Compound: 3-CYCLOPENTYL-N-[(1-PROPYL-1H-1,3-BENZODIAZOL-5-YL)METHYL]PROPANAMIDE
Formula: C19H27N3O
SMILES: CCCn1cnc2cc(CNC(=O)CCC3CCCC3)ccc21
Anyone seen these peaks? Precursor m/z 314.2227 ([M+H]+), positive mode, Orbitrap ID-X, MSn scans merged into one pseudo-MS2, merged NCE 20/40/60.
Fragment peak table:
large, >30%: 131.0602 [C8H7N2+] / 314.2225 [C19H28N3O+]
medium, 5-30%: 173.1073 [C11H13N2+] / 272.1757 [C16H22N3O+] / 104.0493 / 95.0490 [C6H7O+] / 51.0229 [C4H3+] / 77.0384 [C6H5+] / 105.0446 / 119.0602 [C7H7N2+]
small, <5%: 158.0837 [C10H10N2+] / 132.0681 [C8H8N2+] / 53.0385 [C4H5+] / 96.0442 [C5H6NO+] / 65.0384 [C5H5+] / 78.0337 [C5H4N+]
